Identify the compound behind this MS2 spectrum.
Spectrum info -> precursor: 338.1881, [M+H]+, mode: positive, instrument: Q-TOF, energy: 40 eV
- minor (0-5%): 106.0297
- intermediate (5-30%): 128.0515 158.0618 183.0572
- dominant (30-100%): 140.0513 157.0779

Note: [M+H]+ assumed; M = 338.1881 - 1.0073 = 337.1808 Da.
31 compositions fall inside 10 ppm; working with C17H24FN3O3 (+1.9 ppm; RDBE 7).
Main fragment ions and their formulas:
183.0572 C8H8FN2O2+, loss of C9H17NO
157.0779 C7H10FN2O+, loss of C10H15NO2
140.0513 C7H7FNO+, loss of C10H18N2O2
128.0515 C6H7FNO+, loss of C11H18N2O2
Rough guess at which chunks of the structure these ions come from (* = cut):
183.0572 *C(=O)NCc1nccc(OC)c1F
157.0779 *NCc1nccc(OC)c1F
140.0513 *Cc1nccc(OC)c1F
128.0515 *c1nccc(OC)c1F
Conclusion: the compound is COc1ccnc(CNC(=O)NC2CC3(COC(C)(C)C3)C2)c1F, formula C17H24FN3O3.
Stereoisomers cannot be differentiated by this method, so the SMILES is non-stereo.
